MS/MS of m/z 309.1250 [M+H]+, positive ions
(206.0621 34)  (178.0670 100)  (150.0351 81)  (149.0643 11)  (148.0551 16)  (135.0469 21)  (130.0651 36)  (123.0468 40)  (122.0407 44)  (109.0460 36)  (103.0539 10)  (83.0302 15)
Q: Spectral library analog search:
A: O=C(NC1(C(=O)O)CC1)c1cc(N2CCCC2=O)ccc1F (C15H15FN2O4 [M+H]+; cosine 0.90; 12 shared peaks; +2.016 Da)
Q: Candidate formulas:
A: C15H17FN2O4 (+1.6 ppm), C11H16N8OS (+3.1 ppm), C11H21F4O3P (+4.2 ppm), C16H18F2N2S (+6.0 ppm); 43 CHNOPSFCl formulas within 10 ppm
Q: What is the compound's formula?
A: C15H17FN2O4
Q: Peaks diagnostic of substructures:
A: 109.0460 = fluorobenzyl
Q: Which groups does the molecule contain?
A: carboxylic acid, amide, lactam, benzene ring, aryl fluoride
Q: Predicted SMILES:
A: CC(CNC(=O)c1cc(N2CCCC2=O)ccc1F)C(=O)O
Q: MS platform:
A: Bruker timsTOF Pro 2
Q: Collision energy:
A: 60 eV
Q: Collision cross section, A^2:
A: 171.5
